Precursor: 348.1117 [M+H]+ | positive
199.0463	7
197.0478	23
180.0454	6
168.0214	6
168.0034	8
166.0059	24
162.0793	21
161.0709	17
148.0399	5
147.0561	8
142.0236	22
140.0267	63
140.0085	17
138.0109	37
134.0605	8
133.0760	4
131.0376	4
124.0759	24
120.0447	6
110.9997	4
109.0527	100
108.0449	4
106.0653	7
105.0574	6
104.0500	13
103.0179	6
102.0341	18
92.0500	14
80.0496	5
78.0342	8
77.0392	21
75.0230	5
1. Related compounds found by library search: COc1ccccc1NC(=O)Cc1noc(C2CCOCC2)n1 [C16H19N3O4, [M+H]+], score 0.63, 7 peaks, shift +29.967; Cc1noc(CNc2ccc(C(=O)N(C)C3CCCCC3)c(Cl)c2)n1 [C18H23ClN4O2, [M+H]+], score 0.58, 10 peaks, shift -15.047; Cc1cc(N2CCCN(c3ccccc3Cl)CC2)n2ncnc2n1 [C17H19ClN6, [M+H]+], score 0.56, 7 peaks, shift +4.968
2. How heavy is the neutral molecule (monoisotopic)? 347.1037
3. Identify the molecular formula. C17H18ClN3O3
4. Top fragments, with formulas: 197.0478 C9H10ClN2O+, 166.0059 C8H5ClNO+, 140.0267 C7H7ClN+, 138.0109 C7H5ClN+, 124.0759 C7H10NO+
5. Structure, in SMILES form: CNC(=O)c1ccc(Cl)c(NCC(=O)Nc2ccccc2OC)c1
6. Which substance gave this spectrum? 4-chloro-3-({[(2-methoxyphenyl)carbamoyl]methyl}amino)-N-methylbenzamide
7. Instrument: Bruker timsTOF Pro 2
8. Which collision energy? 60 eV
9. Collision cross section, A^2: 177.5
